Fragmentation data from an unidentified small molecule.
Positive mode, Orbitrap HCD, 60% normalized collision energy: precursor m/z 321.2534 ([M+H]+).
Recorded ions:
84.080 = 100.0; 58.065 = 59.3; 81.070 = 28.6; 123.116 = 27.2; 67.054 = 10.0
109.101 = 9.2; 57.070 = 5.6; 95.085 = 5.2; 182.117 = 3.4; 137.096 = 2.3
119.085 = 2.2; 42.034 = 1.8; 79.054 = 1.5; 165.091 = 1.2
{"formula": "C19H32N2O2", "name": "9-oxo-N-(2,2,6,6-tetramethyl-4-piperidinyl)bicyclo[3.3.1]nonane-3-carboxamide", "smiles": "CC1(C)CC(NC(=O)C2CC3CCCC(C2)C3=O)CC(C)(C)N1"}
